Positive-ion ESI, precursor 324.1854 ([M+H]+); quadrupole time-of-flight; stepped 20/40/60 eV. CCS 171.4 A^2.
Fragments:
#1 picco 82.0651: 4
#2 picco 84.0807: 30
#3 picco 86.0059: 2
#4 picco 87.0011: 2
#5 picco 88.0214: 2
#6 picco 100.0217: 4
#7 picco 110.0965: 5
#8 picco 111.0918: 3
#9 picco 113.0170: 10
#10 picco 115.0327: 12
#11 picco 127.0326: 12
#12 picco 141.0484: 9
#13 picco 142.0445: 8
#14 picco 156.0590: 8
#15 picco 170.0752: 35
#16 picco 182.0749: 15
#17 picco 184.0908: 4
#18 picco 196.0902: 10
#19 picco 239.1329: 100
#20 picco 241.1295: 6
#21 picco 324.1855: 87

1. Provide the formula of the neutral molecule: C15H25N5OS
2. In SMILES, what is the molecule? CCc1nsc(N2CCCN(C(C)C(=O)NC3CC3)CC2)n1
3. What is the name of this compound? N-cyclopropyl-2-[4-(3-ethyl-1,2,4-thiadiazol-5-yl)-1,4-diazepan-1-yl]propanamide
